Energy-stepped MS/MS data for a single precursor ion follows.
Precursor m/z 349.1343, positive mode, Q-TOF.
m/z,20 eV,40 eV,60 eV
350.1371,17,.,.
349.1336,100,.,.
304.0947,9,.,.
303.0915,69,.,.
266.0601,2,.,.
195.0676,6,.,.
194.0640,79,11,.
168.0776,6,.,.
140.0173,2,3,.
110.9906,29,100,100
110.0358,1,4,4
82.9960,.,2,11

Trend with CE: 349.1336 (C16H21N4O3S+) dominant early, 110.9906 (C5H3OS+) dominant late.
1. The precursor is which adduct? [M+H]+
2. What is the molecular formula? C16H20N4O3S
3. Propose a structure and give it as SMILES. CCOC(=O)c1c[nH]n(C2CCN(C(=O)c3ccsc3)CC2)c1=N
